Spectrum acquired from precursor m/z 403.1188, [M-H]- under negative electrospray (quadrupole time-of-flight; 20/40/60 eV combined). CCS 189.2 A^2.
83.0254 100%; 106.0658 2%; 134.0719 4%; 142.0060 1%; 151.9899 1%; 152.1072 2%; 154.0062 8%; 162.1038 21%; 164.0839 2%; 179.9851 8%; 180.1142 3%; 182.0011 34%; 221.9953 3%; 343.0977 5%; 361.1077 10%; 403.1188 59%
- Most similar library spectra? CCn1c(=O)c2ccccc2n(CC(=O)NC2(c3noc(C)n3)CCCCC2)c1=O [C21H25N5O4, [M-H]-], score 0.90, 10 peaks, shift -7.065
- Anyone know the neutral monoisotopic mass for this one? 404.1251
- Formulas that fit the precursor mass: C19H21ClN4O4 (+2.3 ppm), C17H29Cl2F2O2P (+2.6 ppm), C20H19F3N4S (-5.4 ppm), C14H18F6N4O3 (-5.5 ppm); 180 CHNOPSFCl formulas within 10 ppm
- Which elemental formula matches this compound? C19H21ClN4O4
- Any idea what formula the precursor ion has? C19H20ClN4O4-
- Identify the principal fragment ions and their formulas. 361.1077 C17H18ClN4O3-, 182.0011 C8H5ClNO2-, 179.9851 C8H3ClNO2-, 162.1038 C9H12N3-, 83.0254 C3H3N2O-
- RDBE: 11
- SMILES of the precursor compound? Cc1nc(C2(NC(=O)CN3C(=O)COc4ccc(Cl)cc43)CCCCC2)no1
- Which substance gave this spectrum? 2-(6-chloro-3-oxo-3,4-dihydro-2H-1,4-benzoxazin-4-yl)-N-[1-(5-methyl-1,2,4-oxadiazol-3-yl)cyclohexyl]acetamide
